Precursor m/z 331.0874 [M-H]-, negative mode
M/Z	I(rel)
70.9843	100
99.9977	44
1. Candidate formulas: C15H16N4O3S (+1.1 ppm), C15H14ClFN6 (-1.7 ppm), C14H18ClF5O (-5.9 ppm), C11H18F2O9 (+8.4 ppm); 80 CHNOPSFCl formulas within 10 ppm
2. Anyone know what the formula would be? C15H16N4O3S
3. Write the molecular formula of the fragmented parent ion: C15H15N4O3S-
4. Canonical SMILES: O=C(Nc1cnns1)NC(c1ccc2c(c1)OCCO2)C1CC1
5. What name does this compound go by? 1-[cyclopropyl(2,3-dihydro-1,4-benzodioxin-6-yl)methyl]-3-(1,2,3-thiadiazol-5-yl)urea
6. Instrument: Bruker timsTOF Pro 2
7. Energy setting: 60 eV
8. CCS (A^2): 183.1
